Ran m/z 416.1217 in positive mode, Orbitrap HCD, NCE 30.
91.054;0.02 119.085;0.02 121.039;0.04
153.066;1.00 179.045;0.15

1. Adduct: [M+H]+
2. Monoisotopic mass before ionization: 415.1144
3. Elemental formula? C21H16F3N3O3
4. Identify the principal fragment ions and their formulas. 179.045 C8H7N2O3+, 153.066 C7H9N2O2+, 121.039 C6H5N2O+
5. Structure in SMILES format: c1ccccc1-c1ccc(NC(=O)NC(=O)c2cnccc2OC)cc1C(F)(F)F
6. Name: S1P1 Agonist III
